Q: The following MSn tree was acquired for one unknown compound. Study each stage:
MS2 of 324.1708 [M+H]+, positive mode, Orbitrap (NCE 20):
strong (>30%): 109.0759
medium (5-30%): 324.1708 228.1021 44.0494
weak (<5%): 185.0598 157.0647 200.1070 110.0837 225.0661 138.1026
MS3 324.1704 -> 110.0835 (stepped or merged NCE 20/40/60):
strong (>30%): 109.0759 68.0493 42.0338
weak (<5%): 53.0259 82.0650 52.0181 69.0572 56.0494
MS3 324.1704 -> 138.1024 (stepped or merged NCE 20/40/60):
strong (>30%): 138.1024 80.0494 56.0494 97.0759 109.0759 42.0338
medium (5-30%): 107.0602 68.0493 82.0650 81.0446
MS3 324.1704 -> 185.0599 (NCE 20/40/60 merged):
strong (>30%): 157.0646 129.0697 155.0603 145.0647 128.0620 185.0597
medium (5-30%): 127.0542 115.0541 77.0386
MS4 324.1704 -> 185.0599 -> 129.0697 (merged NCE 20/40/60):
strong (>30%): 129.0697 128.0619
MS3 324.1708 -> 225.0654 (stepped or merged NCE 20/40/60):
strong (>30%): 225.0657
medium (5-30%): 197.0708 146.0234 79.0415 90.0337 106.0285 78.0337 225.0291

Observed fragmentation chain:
C19H22N3O2+ -(C13H12NO2)-> C6H10N2+
C19H22N3O2+ -(C12H10O2)-> C7H12N3+
C19H22N3O2+ -(C7H13N3)-> C12H9O2+ -(C2O2)-> C10H9+
Identify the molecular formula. C19H21N3O2. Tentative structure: Cn1cc(CN(C)C(=O)COc2ccc3ccccc3c2)c(C)n1.
